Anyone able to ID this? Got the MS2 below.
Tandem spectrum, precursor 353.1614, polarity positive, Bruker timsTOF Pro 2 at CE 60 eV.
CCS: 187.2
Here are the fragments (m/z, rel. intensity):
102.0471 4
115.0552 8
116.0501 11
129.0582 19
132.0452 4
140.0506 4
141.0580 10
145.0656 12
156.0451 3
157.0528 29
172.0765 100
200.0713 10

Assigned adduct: [M+H]+. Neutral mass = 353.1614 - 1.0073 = 352.1541 Da.
There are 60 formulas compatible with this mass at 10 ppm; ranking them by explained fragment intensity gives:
C12H20N10OS -0.3 ppm, 100%
C16H21FN4O4 -1.6 ppm, 100%
C19H20N4O3 +1.7 ppm, 100%
C17H25N2O4P -3.0 ppm, 100%
C14H21ClN8O +4.1 ppm, 100%
Candidate C19H20N4O3 preferred (+1.7 ppm, RDBE 12); candidates such as C12H20N10OS achieve the same coverage only with more heteroatom kinds.
Fragment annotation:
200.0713 C12H10NO2+, loss of C7H11N3O
172.0765 C11H10NO+, loss of C8H11N3O2
156.0451 C10H6NO+, loss of C9H15N3O2
141.0580 C10H7N+, loss of C9H14N3O3
140.0506 C10H6N+, loss of C9H15N3O3
129.0582 C9H7N+, loss of C10H14N3O3
Give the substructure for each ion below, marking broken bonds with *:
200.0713 *C(=O)c1cc2ccc(OC)cc2nc1C
172.0765 *c1cc2ccc(OC)cc2nc1C
141.0580 *c1ccc2cc(*)c(C)nc2c1
140.0506 *c1ccc2cc(*)c(C)nc2c1
Compound: N-[(1S,2R,3R)-3-hydroxy-2-(1H-pyrazol-1-yl)cyclobutyl]-7-methoxy-2-methylquinoline-3-carboxamide. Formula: C19H20N4O3. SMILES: COc1ccc2cc(C(=O)NC3CC(O)C3n3cccn3)c(C)nc2c1.
